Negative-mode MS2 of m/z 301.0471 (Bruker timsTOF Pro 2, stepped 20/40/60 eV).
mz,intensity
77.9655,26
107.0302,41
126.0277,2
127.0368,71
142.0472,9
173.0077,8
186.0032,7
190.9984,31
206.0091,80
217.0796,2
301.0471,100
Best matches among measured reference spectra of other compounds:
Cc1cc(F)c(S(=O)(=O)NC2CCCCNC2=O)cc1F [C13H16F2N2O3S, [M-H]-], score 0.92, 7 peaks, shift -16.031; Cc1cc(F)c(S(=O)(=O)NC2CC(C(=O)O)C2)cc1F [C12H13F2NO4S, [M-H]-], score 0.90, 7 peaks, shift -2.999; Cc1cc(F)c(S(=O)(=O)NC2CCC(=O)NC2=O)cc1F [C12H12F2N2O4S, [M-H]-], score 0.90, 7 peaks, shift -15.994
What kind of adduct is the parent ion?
[M-H]-
So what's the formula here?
C12H12F2N2O3S
Proposed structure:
o1nc(C)cc1CNS(=O)(=O)c1cc(F)c(C)cc1F
